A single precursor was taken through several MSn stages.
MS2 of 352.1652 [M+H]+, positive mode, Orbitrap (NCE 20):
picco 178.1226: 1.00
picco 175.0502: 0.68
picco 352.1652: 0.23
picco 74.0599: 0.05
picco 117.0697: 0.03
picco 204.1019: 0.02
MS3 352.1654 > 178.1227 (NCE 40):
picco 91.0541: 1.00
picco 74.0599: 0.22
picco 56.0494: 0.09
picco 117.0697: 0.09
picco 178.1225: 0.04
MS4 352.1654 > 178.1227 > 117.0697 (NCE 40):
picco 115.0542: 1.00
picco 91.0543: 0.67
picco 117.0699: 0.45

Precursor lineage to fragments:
C20H22N3O3+ -(C9H6N2O2)-> C11H16NO+ -(C2H7NO)-> C9H9+
What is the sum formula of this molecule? C20H21N3O3. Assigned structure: n1c(C)oc2ccc(NC(=O)N3CCOC(Cc4ccccc4)C3)cc12.
